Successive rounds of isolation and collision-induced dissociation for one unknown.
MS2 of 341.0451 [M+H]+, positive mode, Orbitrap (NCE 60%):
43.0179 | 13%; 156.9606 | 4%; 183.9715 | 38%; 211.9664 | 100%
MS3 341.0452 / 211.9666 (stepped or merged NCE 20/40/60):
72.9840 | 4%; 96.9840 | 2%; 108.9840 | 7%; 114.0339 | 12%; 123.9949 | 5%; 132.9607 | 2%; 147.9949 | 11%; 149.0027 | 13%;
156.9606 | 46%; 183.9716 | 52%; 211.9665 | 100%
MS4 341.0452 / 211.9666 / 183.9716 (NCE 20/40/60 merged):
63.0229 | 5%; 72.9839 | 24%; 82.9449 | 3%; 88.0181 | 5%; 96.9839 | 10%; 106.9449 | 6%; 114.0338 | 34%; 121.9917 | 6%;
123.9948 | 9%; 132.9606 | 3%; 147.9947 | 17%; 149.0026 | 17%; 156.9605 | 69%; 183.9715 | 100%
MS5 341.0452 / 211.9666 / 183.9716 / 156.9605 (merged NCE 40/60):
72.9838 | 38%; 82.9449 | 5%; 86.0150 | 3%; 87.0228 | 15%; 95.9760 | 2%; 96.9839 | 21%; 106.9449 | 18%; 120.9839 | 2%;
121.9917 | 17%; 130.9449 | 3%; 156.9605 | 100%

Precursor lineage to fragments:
C15H15Cl2N2O3+, minus C6H11NO2 gives C9H4Cl2NO+, minus CO gives C8H4Cl2N+, minus CHN gives C7H3Cl2+
FORMULA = C15H14Cl2N2O3
SMILES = Cc1onc(-c2c(Cl)cccc2Cl)c1C(=O)N1CCOCC1
